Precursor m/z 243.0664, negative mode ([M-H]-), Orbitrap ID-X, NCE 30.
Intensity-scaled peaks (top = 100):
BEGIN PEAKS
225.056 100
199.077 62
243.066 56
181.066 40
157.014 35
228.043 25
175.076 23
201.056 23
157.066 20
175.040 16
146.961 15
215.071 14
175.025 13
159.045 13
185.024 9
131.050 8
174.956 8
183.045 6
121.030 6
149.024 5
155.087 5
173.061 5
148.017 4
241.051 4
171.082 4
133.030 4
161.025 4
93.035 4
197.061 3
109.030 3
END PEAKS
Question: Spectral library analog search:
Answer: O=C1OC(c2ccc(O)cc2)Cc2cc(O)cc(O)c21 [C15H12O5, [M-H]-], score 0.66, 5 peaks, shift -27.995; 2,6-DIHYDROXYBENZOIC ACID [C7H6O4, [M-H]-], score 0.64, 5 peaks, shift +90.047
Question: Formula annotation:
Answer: C14H12O4
Question: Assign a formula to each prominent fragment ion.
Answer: 225.056 C14H9O3-, 199.077 C13H11O2-, 181.066 C13H9O-
Question: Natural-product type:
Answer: Shikimates and Phenylpropanoids > Stilbenoids > Monomeric stilbenes
Question: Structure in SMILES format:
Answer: c1ccc(O)c(C=Cc2cc(O)cc(O)c2)c1O
Question: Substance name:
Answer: Gnetol
Question: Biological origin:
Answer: Gnetum ula, Gnetum montanum, Gnetum klossii, Gnetum hainanense and 4 more
